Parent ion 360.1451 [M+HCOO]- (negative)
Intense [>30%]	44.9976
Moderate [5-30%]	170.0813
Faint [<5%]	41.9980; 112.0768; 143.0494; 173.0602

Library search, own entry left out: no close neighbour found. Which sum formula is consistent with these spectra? C18H21NO4. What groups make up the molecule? amide; alcohol; benzene ring; furan. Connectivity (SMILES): O=C(NCC(O)c1ccc(-c2ccco2)cc1)C1CCOCC1. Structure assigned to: N-{2-[4-(furan-2-yl)phenyl]-2-hydroxyethyl}oxane-4-carboxamide. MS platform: Orbitrap ID-X. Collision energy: 60% (normalized).
